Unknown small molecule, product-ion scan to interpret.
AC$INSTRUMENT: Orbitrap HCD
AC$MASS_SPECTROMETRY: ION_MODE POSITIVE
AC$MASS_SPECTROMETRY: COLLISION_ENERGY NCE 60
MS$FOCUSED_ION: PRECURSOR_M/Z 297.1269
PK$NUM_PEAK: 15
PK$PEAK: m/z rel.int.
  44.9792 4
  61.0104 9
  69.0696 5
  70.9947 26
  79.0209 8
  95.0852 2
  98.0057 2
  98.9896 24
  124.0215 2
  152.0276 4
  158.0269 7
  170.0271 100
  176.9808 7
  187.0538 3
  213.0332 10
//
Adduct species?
[M+H]+
Give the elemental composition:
C14H20N2O3S
Any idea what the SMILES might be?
C1CC1C(C)C(=O)NCCc1nc(C(=O)OC)c(C)s1
